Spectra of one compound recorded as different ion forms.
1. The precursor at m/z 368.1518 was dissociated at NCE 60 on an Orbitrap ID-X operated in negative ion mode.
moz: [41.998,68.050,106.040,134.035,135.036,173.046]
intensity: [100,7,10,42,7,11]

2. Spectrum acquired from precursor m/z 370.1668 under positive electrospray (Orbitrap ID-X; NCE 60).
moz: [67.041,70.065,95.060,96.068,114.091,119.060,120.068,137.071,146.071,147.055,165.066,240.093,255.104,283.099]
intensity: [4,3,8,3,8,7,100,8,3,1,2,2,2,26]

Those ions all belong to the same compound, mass 369.1591 from 368.1518 as [M-H]-, 369.1595 from 370.1668 as [M+H]+.
{"formula": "C19H20FN5O2", "fragments": "from the [M-H]- precursor, 173.046 C8H5N4O-; 135.036 C7H4FN2-; 68.050 C4H6N-", "smiles": "c1cc(F)ccc1-c1noc(-c2ccc(NCCN3CCOCC3)nc2)n1", "name": "5-[3-(4-FLUOROPHENYL)-1,2,4-OXADIAZOL-5-YL]-N-[2-(MORPHOLIN-4-YL)ETHYL]PYRIDIN-2-AMINE"}
